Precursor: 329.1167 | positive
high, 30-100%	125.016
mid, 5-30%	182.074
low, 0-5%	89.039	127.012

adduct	[M+H]+
neutral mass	328.1091
formula	C17H17ClN4O
smiles	CCN(Cc1cccc(Cl)c1)Cc1nc(-c2ccccn2)no1
instrument	Bruker timsTOF Pro 2
collision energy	40 eV
ccs	247.7
